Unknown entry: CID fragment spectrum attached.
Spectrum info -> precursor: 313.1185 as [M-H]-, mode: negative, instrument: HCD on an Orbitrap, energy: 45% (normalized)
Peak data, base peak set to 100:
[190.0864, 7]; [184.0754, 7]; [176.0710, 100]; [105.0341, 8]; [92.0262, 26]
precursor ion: C17H17N2O4-
formula: C17H18N2O4
groups: carboxylic acid, amide, benzene ring, pyridine
smiles: CC(C)(NC(=O)c1cccc(OCc2cccnc2)c1)C(=O)O
